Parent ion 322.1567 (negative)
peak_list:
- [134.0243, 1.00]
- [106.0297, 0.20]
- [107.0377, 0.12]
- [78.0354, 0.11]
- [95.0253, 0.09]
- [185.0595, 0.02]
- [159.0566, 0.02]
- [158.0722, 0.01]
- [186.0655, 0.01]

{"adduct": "[M-H]-", "candidate_formulas": "C19H21N3O2 (+1.9 ppm), C9H19F2N9O2 (+3.1 ppm), C15H27ClFNO3 (-7.3 ppm), C14H19F2N7 (-9.4 ppm), C17H20F3N3 (+9.4 ppm); 27 CHNOPSFCl formulas within 10 ppm", "formula": "C19H21N3O2", "groups": "amide, benzene ring", "smiles": "O=C(CC1CC2CCC1C2)Nc1ccc(Oc2cnccn2)cc1", "name": "2-{bicyclo[2.2.1]heptan-2-yl}-N-[4-(pyrazin-2-yloxy)phenyl]acetamide", "instrument": "Bruker timsTOF Pro 2", "collision_energy": "60 eV", "ccs": "189.1"}
